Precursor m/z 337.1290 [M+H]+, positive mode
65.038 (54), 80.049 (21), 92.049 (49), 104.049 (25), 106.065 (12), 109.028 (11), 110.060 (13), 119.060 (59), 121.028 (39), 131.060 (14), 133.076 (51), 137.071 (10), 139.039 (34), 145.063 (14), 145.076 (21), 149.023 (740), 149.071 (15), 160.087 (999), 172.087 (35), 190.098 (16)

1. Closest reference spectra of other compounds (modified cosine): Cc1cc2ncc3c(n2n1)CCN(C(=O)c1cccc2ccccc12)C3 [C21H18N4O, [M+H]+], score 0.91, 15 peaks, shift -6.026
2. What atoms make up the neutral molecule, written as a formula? C18H16N4O3
3. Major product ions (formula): 172.087 C10H10N3+, 160.087 C9H10N3+, 149.023 C8H5O3+, 121.028 C7H5O2+, 92.049 C6H6N+, 65.038 C5H5+
4. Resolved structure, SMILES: Cc1cc2ncc3c(n2n1)CCN(C(=O)c1ccc2c(c1)OCO2)C3
5. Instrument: Orbitrap ID-X
6. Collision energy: NCE 60%
